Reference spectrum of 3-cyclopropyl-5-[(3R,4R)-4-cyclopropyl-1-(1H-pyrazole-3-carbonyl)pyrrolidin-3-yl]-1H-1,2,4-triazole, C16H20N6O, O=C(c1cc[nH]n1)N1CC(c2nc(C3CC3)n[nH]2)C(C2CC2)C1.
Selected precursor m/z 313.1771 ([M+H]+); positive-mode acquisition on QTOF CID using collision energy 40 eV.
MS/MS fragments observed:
mz <- c(219.1614, 202.1348, 190.1345, 176.1183, 160.0881, 148.0874, 136.0876, 110.0968, 110.0718, 95.0241)
intensity <- c(52.9, 12.9, 86.3, 6.1, 6.1, 13.8, 12.4, 10.4, 19.7, 100.0)
ann <- c("C12H19N4+", "C12H16N3+", "C11H16N3+", "C10H14N3+", "C9H10N3+", "C8H10N3+", "C7H10N3+", "C7H12N+", "C5H8N3+", "C4H3N2O+")
